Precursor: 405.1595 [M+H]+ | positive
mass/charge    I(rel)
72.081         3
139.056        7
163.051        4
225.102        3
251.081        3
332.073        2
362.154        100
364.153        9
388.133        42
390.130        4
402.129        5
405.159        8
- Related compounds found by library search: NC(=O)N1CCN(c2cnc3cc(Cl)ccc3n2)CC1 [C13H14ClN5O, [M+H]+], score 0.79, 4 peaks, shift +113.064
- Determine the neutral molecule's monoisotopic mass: 404.1518
- Which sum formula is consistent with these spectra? C19H24N4O4S
- Translate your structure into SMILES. CCN(CC)S(=O)(=O)c1ccc(CNC(=O)c2cccc(NC(N)=O)c2)cc1
- MS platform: Bruker timsTOF Pro 2
- Energy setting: 20 eV
- CCS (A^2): 189.2
